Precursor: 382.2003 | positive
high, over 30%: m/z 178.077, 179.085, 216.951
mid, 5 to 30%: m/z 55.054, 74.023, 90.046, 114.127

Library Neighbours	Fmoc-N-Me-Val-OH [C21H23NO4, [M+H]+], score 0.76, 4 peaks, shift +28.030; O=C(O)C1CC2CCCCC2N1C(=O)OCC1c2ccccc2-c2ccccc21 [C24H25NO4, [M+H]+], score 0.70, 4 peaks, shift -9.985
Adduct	[M+H]+
Candidate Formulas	C18H28ClN5O2 (-0.3 ppm), C13H29Cl2N9 (+1.9 ppm), C23H27NO4 (-2.6 ppm), C15H29ClFN5O3 (-3.3 ppm); 30 CHNOPSFCl formulas within 5 ppm
Formula	C23H27NO4
Smiles	CCCCCCC(NC(=O)OCC1c2ccccc2-c2ccccc21)C(=O)O
Instrument	Orbitrap ID-X
Collision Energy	NCE 60
